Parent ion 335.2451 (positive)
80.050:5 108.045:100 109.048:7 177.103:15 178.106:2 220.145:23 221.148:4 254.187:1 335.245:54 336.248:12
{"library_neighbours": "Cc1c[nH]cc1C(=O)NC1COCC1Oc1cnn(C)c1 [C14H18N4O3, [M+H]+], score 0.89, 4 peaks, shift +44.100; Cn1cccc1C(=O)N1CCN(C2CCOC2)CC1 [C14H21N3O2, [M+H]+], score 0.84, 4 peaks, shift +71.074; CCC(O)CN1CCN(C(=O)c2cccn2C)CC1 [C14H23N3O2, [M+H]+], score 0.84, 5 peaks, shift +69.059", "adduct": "[M+H]+", "formula": "C18H30N4O2", "fragments": "220.145 C12H18N3O+; 177.103 C10H13N2O+; 108.045 C6H6NO+; 80.050 C5H6N+", "smiles": "Cn1cccc1C(=O)NC1CCN(CCC(=O)NC(C)(C)C)CC1", "instrument": "Bruker timsTOF Pro 2", "collision_energy": "20/40/60 eV combined", "ccs": "194.5"}
